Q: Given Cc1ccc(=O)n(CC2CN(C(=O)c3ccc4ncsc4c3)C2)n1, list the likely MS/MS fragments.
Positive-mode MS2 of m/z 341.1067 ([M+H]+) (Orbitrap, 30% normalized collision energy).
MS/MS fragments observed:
111.055 ... 21% = C5H7N2O+; 123.055 ... 6% = C6H7N2O+; 135.092 ... 6% = C8H11N2+; 151.087 ... 11% = C8H11N2O+; 162.001 ... 100% = C8H4NOS+; 163.087 ... 35% = C9H11N2O+; 181.097 ... 73%; 231.059 ... 33% = C12H11N2OS+; 341.106 ... 23% = C17H17N4O2S+
